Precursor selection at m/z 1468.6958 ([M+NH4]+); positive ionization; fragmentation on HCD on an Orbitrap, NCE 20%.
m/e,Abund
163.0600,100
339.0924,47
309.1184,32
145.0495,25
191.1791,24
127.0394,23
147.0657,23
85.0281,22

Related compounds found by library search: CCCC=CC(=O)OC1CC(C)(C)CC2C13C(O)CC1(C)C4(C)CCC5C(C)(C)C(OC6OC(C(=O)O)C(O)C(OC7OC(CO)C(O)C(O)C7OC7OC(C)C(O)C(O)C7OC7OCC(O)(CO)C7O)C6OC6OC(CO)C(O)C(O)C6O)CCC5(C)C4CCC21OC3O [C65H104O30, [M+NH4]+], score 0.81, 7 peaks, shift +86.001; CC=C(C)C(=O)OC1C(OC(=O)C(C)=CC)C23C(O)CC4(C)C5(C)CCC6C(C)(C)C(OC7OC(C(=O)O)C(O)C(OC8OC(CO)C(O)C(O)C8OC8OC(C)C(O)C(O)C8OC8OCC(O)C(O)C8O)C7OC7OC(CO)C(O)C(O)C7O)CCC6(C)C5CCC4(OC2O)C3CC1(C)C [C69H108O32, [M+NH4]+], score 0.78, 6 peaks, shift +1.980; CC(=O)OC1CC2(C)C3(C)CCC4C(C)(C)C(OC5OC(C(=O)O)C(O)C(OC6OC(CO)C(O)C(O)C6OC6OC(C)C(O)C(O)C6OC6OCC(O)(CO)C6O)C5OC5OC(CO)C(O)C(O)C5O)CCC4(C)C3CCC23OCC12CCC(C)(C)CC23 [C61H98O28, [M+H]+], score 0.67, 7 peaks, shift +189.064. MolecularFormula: C68H106O33. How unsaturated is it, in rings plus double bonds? 16. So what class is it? Prenol lipids / Terpene glycosides. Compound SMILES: CC=C(C)C(=O)OC1C(OC(C)=O)C23C(O)OC4(CCC5C6(C)CCC(OC7OC(C(=O)O)C(O)C(OC8OC(CO)C(O)C(O)C8OC8OC(C)C(O)C(O)C8OC8OCC(O)C(O)C8O)C7OC7OC(CO)C(O)C(O)C7O)C(C)(C)C6CCC5(C)C4(C)CC2OC(C)=O)C3CC1(C)C.
